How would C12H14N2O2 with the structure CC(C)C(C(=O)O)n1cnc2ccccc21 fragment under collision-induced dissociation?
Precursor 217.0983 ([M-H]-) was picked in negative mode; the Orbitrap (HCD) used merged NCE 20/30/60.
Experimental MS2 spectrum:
[102.034,3][C7H4N-] [117.045,100][C7H5N2-] [130.053,7][C8H6N2-] [131.061,3][C8H7N2-] [157.077,9][C10H9N2-] [171.092,2][C11H11N2-] [173.108,48][C11H13N2-] [217.098,21][C12H13N2O2-]
